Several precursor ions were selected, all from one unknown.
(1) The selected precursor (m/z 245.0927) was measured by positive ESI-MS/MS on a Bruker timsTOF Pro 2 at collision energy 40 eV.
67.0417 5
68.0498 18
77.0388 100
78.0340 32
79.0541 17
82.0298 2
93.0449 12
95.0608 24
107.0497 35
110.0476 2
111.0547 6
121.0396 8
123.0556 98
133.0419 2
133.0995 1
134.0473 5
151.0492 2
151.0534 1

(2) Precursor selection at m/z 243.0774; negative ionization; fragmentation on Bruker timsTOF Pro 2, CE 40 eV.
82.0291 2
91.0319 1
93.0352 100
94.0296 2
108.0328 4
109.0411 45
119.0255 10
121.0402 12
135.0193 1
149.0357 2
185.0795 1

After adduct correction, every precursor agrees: 244.0854 from 245.0927 as [M+H]+, 244.0847 from 243.0774 as [M-H]-.
Q: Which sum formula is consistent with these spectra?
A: C13H12N2O3
Q: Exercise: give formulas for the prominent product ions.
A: from the [M-H]- precursor, 121.0402 C6H5N2O-; 119.0255 C6H3N2O-; 109.0411 C5H5N2O-; 108.0328 C5H4N2O-; 93.0352 C6H5O-
Q: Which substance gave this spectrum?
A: N-(2-hydroxypyridin-3-yl)-2-phenoxyacetamide
Q: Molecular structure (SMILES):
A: O=C(COc1ccccc1)Nc1cccnc1O
